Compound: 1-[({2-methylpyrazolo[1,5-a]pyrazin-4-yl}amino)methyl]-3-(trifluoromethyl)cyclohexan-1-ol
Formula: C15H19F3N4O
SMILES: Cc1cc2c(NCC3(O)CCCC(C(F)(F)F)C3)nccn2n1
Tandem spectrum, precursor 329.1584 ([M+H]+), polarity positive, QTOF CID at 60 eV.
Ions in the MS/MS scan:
77.0394 44
79.0551 37
103.0550 34
115.0360 84
120.0562 51
123.0610 100
132.0560 38
135.0423 25
141.0515 34
143.0673 30
149.0828 52
161.0826 26
CCS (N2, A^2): 174.2
